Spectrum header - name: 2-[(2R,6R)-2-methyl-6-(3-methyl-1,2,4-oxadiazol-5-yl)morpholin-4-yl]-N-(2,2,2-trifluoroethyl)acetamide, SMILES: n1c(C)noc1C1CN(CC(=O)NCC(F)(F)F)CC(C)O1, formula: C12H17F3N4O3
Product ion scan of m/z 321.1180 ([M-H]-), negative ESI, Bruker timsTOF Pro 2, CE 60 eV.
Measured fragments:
S [> 30 %]: 68.996 [CF3-] | M [5–30 %]: 162.069 137.018 135.022 125.049 120.026 110.062 107.063 96.032 [C4H4N2O-] 95.030 80.014 [C4H2NO-] 65.999 [C3NO-] | W [≤ 5 %]: 155.063 [C7H8FN2O-] 127.032 120.019 [C5H2N3O-] 109.042 105.045 [C6H5N2-] 86.004
Ion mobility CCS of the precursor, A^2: 174.8
